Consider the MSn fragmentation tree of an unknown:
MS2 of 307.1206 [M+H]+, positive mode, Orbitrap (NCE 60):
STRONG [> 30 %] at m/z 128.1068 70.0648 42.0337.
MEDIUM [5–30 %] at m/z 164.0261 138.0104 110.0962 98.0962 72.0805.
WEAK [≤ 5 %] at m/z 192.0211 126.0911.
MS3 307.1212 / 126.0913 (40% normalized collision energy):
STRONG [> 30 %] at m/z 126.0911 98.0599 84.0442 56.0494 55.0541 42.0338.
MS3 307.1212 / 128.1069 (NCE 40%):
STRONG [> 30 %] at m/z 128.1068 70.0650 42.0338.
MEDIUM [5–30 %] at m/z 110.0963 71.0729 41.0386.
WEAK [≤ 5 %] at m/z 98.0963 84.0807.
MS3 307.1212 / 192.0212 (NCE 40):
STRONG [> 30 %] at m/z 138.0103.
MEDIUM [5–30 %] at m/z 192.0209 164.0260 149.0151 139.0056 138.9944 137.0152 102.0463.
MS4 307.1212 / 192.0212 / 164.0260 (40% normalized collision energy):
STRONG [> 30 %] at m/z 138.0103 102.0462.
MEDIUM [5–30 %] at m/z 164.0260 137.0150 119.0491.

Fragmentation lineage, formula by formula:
C16H20ClN2O2+, minus C9H8ClNO gives C7H12NO+
C16H20ClN2O2+, minus C9H6ClNO gives C7H14NO+
C16H20ClN2O2+, minus C6H13NO gives C10H7ClNO+, minus CO gives C9H7ClN+
Proposed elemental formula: C16H19ClN2O2
What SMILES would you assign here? CC1CN(Cc2cc(-c3ccc(Cl)cc3)no2)C(C)CO1
